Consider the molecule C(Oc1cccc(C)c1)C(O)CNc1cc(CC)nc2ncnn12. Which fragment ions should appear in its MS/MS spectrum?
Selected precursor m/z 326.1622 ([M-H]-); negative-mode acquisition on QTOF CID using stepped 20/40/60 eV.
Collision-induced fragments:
92.026 27
106.042 21
107.049 999 C7H7O-
120.057 37
147.067 110 C7H7N4-
161.083 94 C8H9N4-
162.078 60 C7H8N5-
188.094 510 C9H10N5-
218.105 751 C10H12N5O-
326.162 211 C17H20N5O2-
